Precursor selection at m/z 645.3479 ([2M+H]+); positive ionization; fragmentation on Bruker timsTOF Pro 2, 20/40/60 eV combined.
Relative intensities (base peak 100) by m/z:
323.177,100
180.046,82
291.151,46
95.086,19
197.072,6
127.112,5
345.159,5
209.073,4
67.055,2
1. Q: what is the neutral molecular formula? C17H23FN2O3
2. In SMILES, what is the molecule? COC1(C)CC(NC(=O)c2ccc(F)c(NC(C)=O)c2)C1(C)C
